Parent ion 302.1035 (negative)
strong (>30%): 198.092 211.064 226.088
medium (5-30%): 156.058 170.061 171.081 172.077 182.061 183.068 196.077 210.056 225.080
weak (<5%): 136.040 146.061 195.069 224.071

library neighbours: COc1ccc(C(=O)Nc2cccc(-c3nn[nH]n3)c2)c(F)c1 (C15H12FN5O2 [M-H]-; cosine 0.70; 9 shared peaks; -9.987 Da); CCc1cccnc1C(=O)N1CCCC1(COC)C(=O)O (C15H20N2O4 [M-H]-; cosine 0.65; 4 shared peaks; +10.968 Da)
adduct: [M-H]-
neutral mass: 303.1107
formula: C16H17NO5
fragments: 226.088 C14H12NO2-, 211.064 C13H9NO2-, 198.092 C13H12NO-
rdbe: 9
smiles: COc1ccc(C)cc1C(=O)NCc1cc(C(=O)O)c(C)o1
instrument: Bruker timsTOF Pro 2
collision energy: 40 eV
ccs: 182.1
